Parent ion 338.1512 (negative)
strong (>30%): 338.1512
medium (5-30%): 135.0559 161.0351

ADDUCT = [M-H]-
NEUTRAL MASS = 339.1583
FORMULA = C19H21N3O3
FRAGMENTS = 161.0351 C8H5N2O2-; 135.0559 C7H7N2O-
SMILES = COc1ccc(C2CCN(C(=O)Nc3ccc(C(N)=O)cc3)C2)cc1
INSTRUMENT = Orbitrap ID-X
COLLISION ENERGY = NCE 20
